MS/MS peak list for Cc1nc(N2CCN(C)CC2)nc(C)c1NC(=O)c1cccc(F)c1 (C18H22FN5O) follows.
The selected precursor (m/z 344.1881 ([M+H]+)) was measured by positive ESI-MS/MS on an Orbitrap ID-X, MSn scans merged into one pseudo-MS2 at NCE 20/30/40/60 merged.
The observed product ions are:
peak 344.187 I=24 = C18H23FN5O+
peak 313.146 I=2 = C17H18FN4O+
peak 287.130 I=100 = C15H16FN4O+
peak 269.120 I=10 = C15H14FN4+
peak 166.097 I=5
peak 164.106 I=39 = C8H12N4+
peak 163.098 I=52 = C8H11N4+
peak 148.087 I=9 = C8H10N3+
peak 147.079 I=6 = C8H9N3+
peak 124.087 I=4 = C6H10N3+
peak 123.035 I=5
peak 123.024 I=24 = C7H4FO+
peak 113.040 I=4
peak 81.045 I=4 = C4H5N2+
peak 75.023 I=11 = C6H3+
